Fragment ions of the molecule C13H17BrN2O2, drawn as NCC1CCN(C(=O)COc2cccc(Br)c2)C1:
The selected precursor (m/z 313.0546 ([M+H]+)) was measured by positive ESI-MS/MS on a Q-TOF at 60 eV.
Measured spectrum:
Mass | Relative intensity
:-: | :-:
68.050 | 0.05
70.066 | 0.05
75.023 | 0.04
76.032 | 0.04
77.038 | 0.03
78.048 | 0.04
80.051 | 0.02
82.066 | 0.32
84.082 | 0.05
106.043 | 0.03
112.076 | 0.11
154.950 | 1.00
156.966 | 0.05
182.955 | 0.06
184.960 | 0.05
Collision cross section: 158.3
